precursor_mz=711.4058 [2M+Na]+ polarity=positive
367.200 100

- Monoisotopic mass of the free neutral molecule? 344.2100
- Predicted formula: C20H28N2O3
- Total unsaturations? 8
- Instrument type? Bruker timsTOF Pro 2
- Energy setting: 60 eV
- Collision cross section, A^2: 273.4
